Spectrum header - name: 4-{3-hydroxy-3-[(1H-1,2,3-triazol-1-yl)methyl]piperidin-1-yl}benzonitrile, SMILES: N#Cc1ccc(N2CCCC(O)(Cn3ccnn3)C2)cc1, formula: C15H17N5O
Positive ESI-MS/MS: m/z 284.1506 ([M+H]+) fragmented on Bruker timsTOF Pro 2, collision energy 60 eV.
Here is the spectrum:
   Ion m/z         RA
   77.0393         29
  102.0345        100
  104.0498         30
  129.0458         65
  130.0523         38
  131.0607         70
  143.0608         19
  145.0766         67
  155.0605         26
  168.0688         20
  169.0760         19
  181.0763         53
